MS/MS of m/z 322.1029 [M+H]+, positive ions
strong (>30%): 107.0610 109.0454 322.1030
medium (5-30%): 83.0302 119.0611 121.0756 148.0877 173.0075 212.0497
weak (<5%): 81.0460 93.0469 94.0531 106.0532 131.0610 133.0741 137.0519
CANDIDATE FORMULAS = C15H13F6N (+1.3 ppm), C15H16FN3O2S (+2.8 ppm), C10H17ClFN7S (+5.5 ppm), C9H16ClF4N5O (-7.2 ppm), C20H16FNS (-9.7 ppm); 64 CHNOPSFCl formulas within 10 ppm
FORMULA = C15H16FN3O2S
SMILES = Cc1cc(F)ccc1S(=O)(=O)N1CCC(c2cnccn2)C1
INSTRUMENT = Bruker timsTOF Pro 2
COLLISION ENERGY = stepped 20/40/60 eV
CCS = 167.9
